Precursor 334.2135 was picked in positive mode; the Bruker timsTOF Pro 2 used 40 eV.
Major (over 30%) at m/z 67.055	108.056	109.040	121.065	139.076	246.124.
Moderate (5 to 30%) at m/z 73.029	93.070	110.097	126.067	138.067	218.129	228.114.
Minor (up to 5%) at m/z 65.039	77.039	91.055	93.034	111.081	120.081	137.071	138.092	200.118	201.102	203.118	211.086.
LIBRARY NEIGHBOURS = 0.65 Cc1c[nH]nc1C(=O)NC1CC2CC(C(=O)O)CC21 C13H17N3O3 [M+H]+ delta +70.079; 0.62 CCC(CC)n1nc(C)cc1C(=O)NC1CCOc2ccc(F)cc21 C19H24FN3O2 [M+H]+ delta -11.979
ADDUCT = [M+H]+
FORMULA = C18H27N3O3
PRECURSOR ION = C18H28N3O3+
FRAGMENTS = 139.076 C8H11O2+; 109.040 C5H5N2O+; 108.056 C5H6N3+
SMILES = CCC(CC)n1nc(C)cc1C(=O)NC1CC2CCC1(C(=O)O)C2
